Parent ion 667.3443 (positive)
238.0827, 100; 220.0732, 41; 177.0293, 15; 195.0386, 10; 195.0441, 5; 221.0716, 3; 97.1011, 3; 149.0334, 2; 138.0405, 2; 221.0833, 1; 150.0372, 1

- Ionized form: [2M+H]+
- Formula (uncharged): C17H23N3O4
- Peak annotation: 238.0827 C10H12N3O4+, 220.0732 C10H10N3O3+, 177.0293 C8H5N2O3+
- Anyone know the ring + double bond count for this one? 8
- Structure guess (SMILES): CC1CCCCC1OCCNC(=O)Cn1c(=O)oc2cccnc21
- Which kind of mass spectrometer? Bruker timsTOF Pro 2
- CE: 60 eV
- Collision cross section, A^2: 250.7
